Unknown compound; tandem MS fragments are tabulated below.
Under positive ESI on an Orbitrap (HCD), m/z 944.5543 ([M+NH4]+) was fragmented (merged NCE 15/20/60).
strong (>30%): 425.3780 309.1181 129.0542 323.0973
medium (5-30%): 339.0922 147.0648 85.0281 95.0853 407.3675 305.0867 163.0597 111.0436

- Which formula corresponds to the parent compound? C48H78O17
- Which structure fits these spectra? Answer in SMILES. CC1OC(OC2C(OC3C(OC4CCC5(C)C(CCC6(C)C5CC=C5C7CC(C)(C)CC(O)C7(C)CCC56C)C4(C)C)OC(C(=O)O)C(O)C3O)OC(CO)C(O)C2O)C(O)C(O)C1O
- source_family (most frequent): Fabaceae
